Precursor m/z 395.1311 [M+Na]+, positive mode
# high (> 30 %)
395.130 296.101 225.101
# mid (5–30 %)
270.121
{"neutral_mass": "372.1409", "formula": "C16H19F3N4O3", "smiles": "C(=O)(CNc1cc(C(=O)NC2CC2)ccc1C)NC(=O)NCC(F)(F)F", "instrument": "Bruker timsTOF Pro 2", "collision_energy": "stepped 20/40/60 eV", "ccs": "186.6"}
